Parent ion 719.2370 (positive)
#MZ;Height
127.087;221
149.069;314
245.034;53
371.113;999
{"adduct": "[2M+Na]+", "neutral_mass": "348.1234", "formula": "C16H17FN4O4", "precursor_ion": "C32H34F2N8NaO8+", "smiles": "C1CN(CCCNC(=O)c2nn(-c3ccccc3F)cc2O)C(=O)O1", "name": "1-(2-fluorophenyl)-4-hydroxy-N-[3-(2-oxo-1,3-oxazolidin-3-yl)propyl]-1H-pyrazole-3-carboxamide", "instrument": "Bruker timsTOF Pro 2", "collision_energy": "stepped 20/40/60 eV", "ccs": "238.6"}
